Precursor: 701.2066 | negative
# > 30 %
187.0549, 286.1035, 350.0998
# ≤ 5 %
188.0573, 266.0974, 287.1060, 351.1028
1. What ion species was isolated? [2M-H]-
2. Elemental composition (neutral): C13H19F2N3O4S
3. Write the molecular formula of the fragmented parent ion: C26H37F4N6O8S2-
4. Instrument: Bruker timsTOF Pro 2
5. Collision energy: 40 eV
6. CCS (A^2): 237.1
